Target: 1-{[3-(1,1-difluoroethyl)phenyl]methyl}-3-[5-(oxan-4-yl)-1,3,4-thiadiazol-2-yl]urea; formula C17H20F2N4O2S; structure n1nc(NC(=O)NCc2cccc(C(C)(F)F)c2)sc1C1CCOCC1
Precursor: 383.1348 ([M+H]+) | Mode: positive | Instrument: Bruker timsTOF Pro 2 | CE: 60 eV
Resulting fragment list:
MZ:75.0025, int:48
MZ:82.0668, int:6
MZ:95.0503, int:4
MZ:100.0228, int:8
MZ:109.0458, int:4
MZ:114.0388, int:5
MZ:115.0551, int:10
MZ:126.0380, int:4
MZ:128.0288, int:11
MZ:135.0611, int:21
MZ:140.0281, int:9, ann:C5H6N3S+
MZ:141.0359, int:6
MZ:153.0362, int:3
MZ:155.0673, int:30, ann:C9H9F2+
MZ:156.0594, int:7, ann:C6H10N3S+
MZ:166.0447, int:4
MZ:168.0598, int:19
MZ:186.0709, int:100
MZ:194.0396, int:4
MZ:212.0500, int:5
Collision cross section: 190.5
